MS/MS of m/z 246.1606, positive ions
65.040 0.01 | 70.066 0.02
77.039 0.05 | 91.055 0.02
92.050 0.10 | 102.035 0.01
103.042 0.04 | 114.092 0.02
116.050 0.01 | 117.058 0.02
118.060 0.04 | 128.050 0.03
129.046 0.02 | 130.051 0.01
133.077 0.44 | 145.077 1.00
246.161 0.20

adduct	[M+H]+
formula	C14H19N3O
fragments	145.077 C9H9N2+; 133.077 C8H9N2+; 128.050 C9H6N+; 77.039 C6H5+
diagnostic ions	77.039 = phenyl
smiles	Cn1c(CNC2CCOCC2)nc2ccccc21
name	N-[(1-methyl-1H-1,3-benzodiazol-2-yl)methyl]oxan-4-amine
instrument	Bruker timsTOF Pro 2
collision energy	20/40/60 eV combined
ccs	159.0
